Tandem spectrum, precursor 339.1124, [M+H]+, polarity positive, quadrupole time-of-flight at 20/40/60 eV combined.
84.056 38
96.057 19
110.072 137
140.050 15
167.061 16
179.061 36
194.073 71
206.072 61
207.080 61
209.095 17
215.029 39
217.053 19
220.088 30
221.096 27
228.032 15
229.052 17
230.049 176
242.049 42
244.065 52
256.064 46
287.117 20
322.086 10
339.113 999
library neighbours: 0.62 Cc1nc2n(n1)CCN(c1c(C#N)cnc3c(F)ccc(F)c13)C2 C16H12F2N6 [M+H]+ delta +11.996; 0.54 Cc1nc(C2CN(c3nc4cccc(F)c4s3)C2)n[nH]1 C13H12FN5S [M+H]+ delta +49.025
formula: C17H15ClN6
smiles: Cc1cc(Cl)c2ncc(C#N)c(N3CCn4nc(C)nc4C3)c2c1
